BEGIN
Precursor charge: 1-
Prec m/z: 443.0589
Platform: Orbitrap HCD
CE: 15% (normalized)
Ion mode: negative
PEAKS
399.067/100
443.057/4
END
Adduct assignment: [M-H]-
Enter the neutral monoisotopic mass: 444.0659
Possible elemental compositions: C20H17ClN4O4S (+0.6 ppm), C12H21ClN6O6S2 (+2.1 ppm), C19H21ClO8S (+3.6 ppm); 192 CHNOPSFCl formulas within 5 ppm
Molecular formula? C20H17ClN4O4S
Calculated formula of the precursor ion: C20H16ClN4O4S-
Which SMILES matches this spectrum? COC(=O)CC1N=C(c2ccc(Cl)cc2)c2c(sc(C(=O)O)c2C)-n2c(C)nnc21
Best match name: PROTAC BET-binding moiety 2
